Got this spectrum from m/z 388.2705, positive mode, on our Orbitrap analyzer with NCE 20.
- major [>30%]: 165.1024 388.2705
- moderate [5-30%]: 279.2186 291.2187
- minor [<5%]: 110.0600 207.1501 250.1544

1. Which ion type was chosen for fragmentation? [M+H]+
2. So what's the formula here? C21H33N5O2
3. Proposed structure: Cc1nc(CN2CCC(CNC(=O)c3cn(C)nc3C(C)(C)C)CC2)oc1C
